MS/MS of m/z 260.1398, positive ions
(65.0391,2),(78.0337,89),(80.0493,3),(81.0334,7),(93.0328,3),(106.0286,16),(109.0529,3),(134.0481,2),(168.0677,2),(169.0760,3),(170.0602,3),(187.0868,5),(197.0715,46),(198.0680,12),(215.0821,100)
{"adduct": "[M+H]+", "formula": "C14H17N3O2", "smiles": "c1ccc(C(CNC(=O)c2ccccn2)N(C)C)o1", "instrument": "Bruker timsTOF Pro 2", "collision_energy": "stepped 20/40/60 eV", "ccs": "156.3"}
